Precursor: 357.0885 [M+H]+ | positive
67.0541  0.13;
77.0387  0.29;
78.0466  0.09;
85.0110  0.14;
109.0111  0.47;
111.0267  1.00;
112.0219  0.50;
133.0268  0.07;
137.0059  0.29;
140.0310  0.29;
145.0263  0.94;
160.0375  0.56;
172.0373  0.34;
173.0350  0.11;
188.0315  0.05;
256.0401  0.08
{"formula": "C16H15F3N2O2S", "precursor_ion": "C16H16F3N2O2S+", "fragments": "160.0375 C7H5F3N+, 145.0263 C7H4F3+, 112.0219 C5H6NS+, 111.0267 C6H7S+, 109.0111 C6H5S+", "groups": "amide; benzene ring; thiophene; trifluoromethyl", "smiles": "CC(=O)NC(CC(=O)Nc1cccc(C(F)(F)F)c1)c1cccs1", "name": "3-acetamido-3-(thiophen-2-yl)-N-[3-(trifluoromethyl)phenyl]propanamide", "instrument": "Bruker timsTOF Pro 2", "collision_energy": "60 eV", "ccs": "184.2"}
